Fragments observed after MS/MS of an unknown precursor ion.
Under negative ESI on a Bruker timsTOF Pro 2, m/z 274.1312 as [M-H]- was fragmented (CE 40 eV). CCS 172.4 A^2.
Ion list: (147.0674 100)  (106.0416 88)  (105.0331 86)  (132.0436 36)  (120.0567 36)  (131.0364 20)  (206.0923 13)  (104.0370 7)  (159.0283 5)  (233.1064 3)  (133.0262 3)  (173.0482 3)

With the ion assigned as [M-H]-, the free molecule has mass 274.1312 + 1.0073 = 275.1385.
Mass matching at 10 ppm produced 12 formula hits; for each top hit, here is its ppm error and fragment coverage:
C13H17N5O2 +0.9 ppm, 98%
C10H18FN5O3 -3.2 ppm, 86%
C11H16F3N5 +9.8 ppm, 94%
Formula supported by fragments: C13H17N5O2, +0.9 ppm, RDBE 8.
Candidate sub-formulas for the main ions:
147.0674 C7H7N4-, loss of C6H9NO2
131.0364 C6H3N4-, loss of C7H13NO2
120.0567 C6H6N3-, loss of C7H10N2O2
106.0416 C5H4N3-, loss of C8H12N2O2
Parts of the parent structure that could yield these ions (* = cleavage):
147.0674 *c1c[nH]nc1-c1cnn(C)c1
131.0364 *c1c[nH]nc1-c1cnn(*)c1
Compound: Cn1cc(-c2n[nH]cc2C(=O)NC2CCOCC2)cn1; Formula: C13H17N5O2
